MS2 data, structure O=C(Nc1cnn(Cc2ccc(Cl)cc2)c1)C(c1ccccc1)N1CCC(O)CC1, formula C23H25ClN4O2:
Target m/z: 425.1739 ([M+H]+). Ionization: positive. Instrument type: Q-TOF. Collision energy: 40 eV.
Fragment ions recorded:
strong (>30%): 125.0156 190.1233 296.0955
medium (5-30%): 91.0549 102.0919
weak (<5%): 84.0817 218.0485 324.0908
CCS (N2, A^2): 199.3
